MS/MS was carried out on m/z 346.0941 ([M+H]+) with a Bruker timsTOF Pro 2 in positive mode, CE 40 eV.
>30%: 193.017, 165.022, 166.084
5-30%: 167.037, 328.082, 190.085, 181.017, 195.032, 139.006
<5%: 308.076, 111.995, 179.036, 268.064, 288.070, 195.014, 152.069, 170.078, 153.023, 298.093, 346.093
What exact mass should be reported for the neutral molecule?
345.0856
What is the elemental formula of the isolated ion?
C15H16ClF3N3O+
Label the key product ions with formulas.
193.017 C9H6ClN2O+, 167.037 C8H8ClN2+, 166.084 C7H11F3N+
Determine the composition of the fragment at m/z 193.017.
C9H6ClN2O+
What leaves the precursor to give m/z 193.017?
C6H10F3N
Give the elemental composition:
C15H15ClF3N3O
DBE:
8
Substructures:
tertiary amine, pyridine, piperidine, pyrimidine, trifluoromethyl, aryl chloride
Assigned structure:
O=c1cc(CN2CCCC(C(F)(F)F)C2)nc2ccc(Cl)cn12
